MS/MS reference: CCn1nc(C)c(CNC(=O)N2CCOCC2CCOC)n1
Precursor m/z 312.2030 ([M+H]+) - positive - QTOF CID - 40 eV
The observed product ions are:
#Product m/z	Intensity
86.0608	45
96.0563	19
112.0400	3
112.0765	2
114.0558	100
114.0921	23
118.0871	11
124.0875	95
144.0664	3
146.1183	28
